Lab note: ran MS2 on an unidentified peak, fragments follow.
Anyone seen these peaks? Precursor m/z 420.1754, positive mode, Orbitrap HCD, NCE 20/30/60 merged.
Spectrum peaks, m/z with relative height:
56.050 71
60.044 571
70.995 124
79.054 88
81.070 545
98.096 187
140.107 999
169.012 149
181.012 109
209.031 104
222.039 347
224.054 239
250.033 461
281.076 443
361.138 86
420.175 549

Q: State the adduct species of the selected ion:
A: [M+H]+
Q: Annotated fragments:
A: 281.076 C13H14FN2O2S+, 250.033 C12H9FNO2S+, 224.054 C11H11FNOS+, 222.039 C11H9FNOS+, 140.107 C8H14NO+, 98.096 C6H12N+, 81.070 C6H9+, 60.044 C2H6NO+
Q: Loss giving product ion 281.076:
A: C8H13NO
Q: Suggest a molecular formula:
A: C21H26FN3O3S
Q: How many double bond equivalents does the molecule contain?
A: 10
Q: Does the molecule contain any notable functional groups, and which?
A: amide, methoxy, benzene ring, thiazole, aryl fluoride
Q: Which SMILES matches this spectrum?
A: c1cc(-c2nc(C)c(C(=O)N(C)C3CCC(NC(C)=O)CC3)s2)c(F)cc1OC
